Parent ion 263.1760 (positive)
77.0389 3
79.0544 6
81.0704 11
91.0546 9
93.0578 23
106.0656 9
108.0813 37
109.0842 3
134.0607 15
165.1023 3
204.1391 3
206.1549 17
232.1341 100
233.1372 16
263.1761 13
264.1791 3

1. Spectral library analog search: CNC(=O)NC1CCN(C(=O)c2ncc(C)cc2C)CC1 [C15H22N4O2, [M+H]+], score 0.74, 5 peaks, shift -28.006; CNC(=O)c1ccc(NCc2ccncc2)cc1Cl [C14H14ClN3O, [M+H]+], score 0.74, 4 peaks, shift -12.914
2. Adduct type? [M+H]+
3. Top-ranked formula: C15H22N2O2
4. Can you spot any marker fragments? 77.0389 = phenyl
5. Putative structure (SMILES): CNC(=O)c1cccc(NC(=O)CCC(C)C)c1C
6. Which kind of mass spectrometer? Bruker timsTOF Pro 2
7. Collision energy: 20/40/60 eV combined
8. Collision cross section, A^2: 171.4
